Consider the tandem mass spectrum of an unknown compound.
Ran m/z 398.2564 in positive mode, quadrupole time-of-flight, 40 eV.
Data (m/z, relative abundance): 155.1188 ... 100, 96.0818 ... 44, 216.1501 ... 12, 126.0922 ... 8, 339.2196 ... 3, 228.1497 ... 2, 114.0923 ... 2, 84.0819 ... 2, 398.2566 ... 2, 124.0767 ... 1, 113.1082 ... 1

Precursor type [M+H]+; M(neutral) = 398.2564 - 1.0073 = 397.2491 Da.
Mass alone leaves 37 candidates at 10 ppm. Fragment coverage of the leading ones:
C13H33FN9O2P +3.1 ppm, 100%
C22H31N5O2 +3.4 ppm, 100%
C24H32FN3O -9.6 ppm, 100%
Tied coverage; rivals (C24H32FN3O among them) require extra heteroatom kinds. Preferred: C22H31N5O2, +3.4 ppm, RDBE 10.
Subformula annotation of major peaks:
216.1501 C13H18N3+, loss of C9H14N2O2
155.1188 C8H15N2O+, loss of C14H17N3O
126.0922 C7H12NO+, loss of C15H20N4O
96.0818 C6H10N+, loss of C16H22N4O2
Each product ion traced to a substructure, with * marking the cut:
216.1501 *Nc1cc(C(C)(C)C)nn1-c1ccccc1
155.1188 *CN1CCCC(NC(C)=O)C1
96.0818 *CN1CCCC(*)C1
Identified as CC(=O)NC1CCCN(CC(=O)Nc2cc(C(C)(C)C)nn2-c2ccccc2)C1 (molecular formula C22H31N5O2).
